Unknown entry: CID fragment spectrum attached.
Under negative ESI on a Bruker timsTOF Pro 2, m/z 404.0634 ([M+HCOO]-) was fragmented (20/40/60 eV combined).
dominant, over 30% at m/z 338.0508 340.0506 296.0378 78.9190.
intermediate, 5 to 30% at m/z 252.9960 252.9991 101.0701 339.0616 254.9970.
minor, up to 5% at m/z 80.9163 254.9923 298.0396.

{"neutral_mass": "359.0645", "precursor_ion": "C15H20BrFN3O4-", "diagnostic_ions": "78.9190 = bromide", "formula": "C14H19BrFN3O2", "rdbe": "6", "smiles": "CC(=O)NCCNC(=O)CN(C)Cc1cc(Br)ccc1F", "name": "2-{[(5-bromo-2-fluorophenyl)methyl](methyl)amino}-N-(2-acetamidoethyl)acetamide"}
